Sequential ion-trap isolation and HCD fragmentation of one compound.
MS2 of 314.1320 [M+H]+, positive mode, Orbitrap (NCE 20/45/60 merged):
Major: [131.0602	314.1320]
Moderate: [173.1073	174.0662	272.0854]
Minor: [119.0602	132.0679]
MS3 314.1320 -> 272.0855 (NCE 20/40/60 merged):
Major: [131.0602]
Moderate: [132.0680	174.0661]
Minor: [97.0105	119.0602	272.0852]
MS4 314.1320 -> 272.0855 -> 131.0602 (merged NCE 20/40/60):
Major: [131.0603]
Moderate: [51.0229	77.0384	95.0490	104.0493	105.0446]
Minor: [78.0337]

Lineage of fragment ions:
C17H20N3OS+ -(C3H6)-> C14H14N3OS+ -(C6H7NOS)-> C8H7N2+
formula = C17H19N3OS
smiles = N(Cc1ccc2c(c1)ncn2C(C)C)C(=O)Cc1ccsc1
name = N-{[1-(PROPAN-2-YL)-1H-1,3-BENZODIAZOL-5-YL]METHYL}-2-(THIOPHEN-3-YL)ACETAMIDE
